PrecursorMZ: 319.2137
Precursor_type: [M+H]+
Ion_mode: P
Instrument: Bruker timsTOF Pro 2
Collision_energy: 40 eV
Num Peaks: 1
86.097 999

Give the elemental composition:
C17H26N4O2
Give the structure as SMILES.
CCN(CC)CC(=O)N1CCN(C(=O)c2ccnc(C)c2)CC1
